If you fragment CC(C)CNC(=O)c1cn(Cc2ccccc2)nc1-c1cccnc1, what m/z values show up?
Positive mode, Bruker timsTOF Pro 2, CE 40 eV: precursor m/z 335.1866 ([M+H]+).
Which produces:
m 5 to 30%:
235.1105, 261.1138 [C16H13N4+]
s over 30%:
91.0545 [C7H7+], 236.1191 [C15H14N3+], 262.0983 [C16H12N3O+], 264.1143 [C16H14N3O+], 279.1247 [C16H15N4O+], 335.1876 [C20H23N4O+]
CCS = 191.8
